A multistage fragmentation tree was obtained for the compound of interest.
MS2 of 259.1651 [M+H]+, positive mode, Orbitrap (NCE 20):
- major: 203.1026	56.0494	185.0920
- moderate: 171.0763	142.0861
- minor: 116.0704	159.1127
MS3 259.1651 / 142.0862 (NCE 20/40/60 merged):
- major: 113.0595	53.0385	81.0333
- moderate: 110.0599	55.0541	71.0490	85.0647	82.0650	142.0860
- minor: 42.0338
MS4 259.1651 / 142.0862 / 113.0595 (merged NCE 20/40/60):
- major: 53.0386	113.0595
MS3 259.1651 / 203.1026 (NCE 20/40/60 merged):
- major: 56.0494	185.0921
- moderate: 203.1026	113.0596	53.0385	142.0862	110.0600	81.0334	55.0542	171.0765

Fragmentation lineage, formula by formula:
C12H23N2O4+, minus C5H11NO2 gives C7H12NO2+, minus CH3N gives C6H9O2+
C12H23N2O4+, minus C4H8 gives C8H15N2O4+
formula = C12H22N2O4
smiles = COC(=O)C1CN(C(=O)OC(C)(C)C)CCC1N
